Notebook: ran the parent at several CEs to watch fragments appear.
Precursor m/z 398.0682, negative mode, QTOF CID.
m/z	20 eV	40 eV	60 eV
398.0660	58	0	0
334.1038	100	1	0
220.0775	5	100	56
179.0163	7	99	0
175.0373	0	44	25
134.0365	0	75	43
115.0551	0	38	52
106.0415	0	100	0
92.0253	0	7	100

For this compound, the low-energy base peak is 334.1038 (C18H15F3NO2-) and the high-energy base peak is 92.0253 (C6H4O-).
Which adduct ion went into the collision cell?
[M-H]-
Give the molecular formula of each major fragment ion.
334.1038 C18H15F3NO2-, 175.0373 C8H6F3O-, 134.0365 C8H6O2-, 115.0551 C9H7-, 106.0415 C7H6O-, 92.0253 C6H4O-
Top-ranked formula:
C18H16F3NO4S
Proposed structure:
O=C(NC1CS(=O)(=O)Cc2ccccc21)c1ccc(OCC(F)(F)F)cc1
